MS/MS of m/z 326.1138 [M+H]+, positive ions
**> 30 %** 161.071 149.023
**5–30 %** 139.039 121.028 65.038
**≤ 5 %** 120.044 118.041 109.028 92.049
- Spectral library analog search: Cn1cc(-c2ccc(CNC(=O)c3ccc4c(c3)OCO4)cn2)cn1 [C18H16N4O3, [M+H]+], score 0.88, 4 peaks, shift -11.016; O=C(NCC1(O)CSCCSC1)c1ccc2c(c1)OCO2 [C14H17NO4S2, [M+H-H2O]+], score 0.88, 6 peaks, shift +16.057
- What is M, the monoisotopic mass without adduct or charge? 325.1063
- Which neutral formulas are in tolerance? C11H20ClF4NO3 (-0.8 ppm), C17H15N3O4 (+0.8 ppm), C15H17F2N3OS (+1.5 ppm); 27 CHNOPSFCl formulas within 5 ppm
- Molecular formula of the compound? C17H15N3O4
- What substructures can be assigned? amide; benzene ring; furan; pyrazole
- What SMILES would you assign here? Cn1nc(CNC(=O)c2ccc3c(c2)OCO3)cc1-c1ccco1
- Which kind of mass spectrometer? Orbitrap ID-X
- Energy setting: NCE 60%
